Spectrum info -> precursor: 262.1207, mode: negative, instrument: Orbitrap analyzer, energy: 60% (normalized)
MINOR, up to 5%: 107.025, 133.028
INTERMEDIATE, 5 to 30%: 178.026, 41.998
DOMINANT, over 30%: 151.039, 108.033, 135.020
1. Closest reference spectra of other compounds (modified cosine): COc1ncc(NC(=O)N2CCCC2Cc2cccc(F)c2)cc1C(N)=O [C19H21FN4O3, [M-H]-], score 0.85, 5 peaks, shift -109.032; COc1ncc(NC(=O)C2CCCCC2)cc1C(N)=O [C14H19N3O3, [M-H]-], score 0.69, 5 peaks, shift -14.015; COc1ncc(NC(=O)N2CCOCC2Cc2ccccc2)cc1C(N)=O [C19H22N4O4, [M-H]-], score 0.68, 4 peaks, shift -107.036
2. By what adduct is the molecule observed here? [M-H]-
3. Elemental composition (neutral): C13H17N3O3
4. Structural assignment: COc1ncc(NC(=O)C2CC2(C)C)cc1C(N)=O
